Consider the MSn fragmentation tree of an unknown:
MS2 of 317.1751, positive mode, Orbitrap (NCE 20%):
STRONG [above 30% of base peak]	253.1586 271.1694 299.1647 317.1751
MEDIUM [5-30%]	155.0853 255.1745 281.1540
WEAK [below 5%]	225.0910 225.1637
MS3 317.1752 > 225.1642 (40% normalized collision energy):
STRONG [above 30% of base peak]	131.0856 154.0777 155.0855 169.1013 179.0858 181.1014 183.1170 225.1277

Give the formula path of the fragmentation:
C19H25O4+ -(C2H4O4)-> C17H21+
- What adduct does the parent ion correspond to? [M+H]+
- Identify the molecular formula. C19H24O4
- Inferred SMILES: C=CC1(C)C=C2C(=O)OC(=O)C3=C(CCCC3(C)C)C2(O)CC1
